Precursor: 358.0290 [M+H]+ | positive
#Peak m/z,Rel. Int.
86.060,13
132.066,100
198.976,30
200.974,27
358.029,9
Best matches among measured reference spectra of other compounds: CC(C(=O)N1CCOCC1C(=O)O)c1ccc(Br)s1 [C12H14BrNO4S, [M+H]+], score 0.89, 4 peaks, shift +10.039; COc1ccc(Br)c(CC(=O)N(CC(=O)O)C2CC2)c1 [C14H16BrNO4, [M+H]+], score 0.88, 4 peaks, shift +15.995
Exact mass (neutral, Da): 357.0212
Best-fit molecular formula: C14H16BrNO5
Annotate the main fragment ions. 198.976 C8H8BrO+; 132.066 C5H10NO3+; 86.060 C4H8NO+
Q: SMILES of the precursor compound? COc1ccc(Br)cc1CC(=O)N1CCOCC1C(=O)O
Instrument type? Bruker timsTOF Pro 2
CE: 20 eV
Collision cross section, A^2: 171.1
